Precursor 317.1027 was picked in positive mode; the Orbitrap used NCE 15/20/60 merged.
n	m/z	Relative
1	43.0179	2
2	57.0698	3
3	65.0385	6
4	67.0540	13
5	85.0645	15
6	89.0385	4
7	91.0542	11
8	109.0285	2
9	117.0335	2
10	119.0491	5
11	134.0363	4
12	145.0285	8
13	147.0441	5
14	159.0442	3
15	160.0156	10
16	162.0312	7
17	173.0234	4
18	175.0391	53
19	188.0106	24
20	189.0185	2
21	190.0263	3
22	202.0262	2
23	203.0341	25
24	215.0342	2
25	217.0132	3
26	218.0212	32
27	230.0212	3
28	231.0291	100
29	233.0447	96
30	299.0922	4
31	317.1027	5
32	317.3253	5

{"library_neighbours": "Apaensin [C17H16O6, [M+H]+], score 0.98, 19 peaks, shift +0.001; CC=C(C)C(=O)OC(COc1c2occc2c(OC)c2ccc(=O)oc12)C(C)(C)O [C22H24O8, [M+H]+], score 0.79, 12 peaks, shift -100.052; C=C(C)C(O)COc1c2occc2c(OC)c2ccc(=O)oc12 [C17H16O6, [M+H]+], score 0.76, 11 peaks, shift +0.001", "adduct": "[M+H]+", "candidate_formulas": "C13H13ClN8 (+0.8 ppm), C10H13F5N4O2 (-1.4 ppm), C17H16O6 (+2.3 ppm), C10H14ClFN8O (-2.8 ppm), C13H15F3N4S (-4.8 ppm); 31 CHNOPSFCl formulas within 5 ppm", "formula": "C17H16O6", "fragments": "233.0447 C12H9O5+, 231.0291 C12H7O5+, 218.0212 C11H6O5+, 203.0341 C11H7O4+, 175.0391 C10H7O3+", "class": "Coumarins and derivatives / Furanocoumarins", "smiles": "COc1c2ccoc2c(OCC2OC2(C)C)c2oc(=O)ccc12", "name": "Byakangelicol"}
